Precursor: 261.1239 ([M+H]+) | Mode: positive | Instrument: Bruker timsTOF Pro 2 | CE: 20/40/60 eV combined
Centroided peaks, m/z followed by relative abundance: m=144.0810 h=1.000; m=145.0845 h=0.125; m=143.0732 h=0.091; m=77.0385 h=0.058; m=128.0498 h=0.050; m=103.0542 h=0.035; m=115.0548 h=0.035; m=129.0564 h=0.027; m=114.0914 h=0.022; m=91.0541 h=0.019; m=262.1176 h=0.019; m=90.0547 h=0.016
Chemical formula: C14H16N2O3. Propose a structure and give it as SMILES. CC(NC(=O)Cc1cn(C)c2ccccc12)C(=O)O.
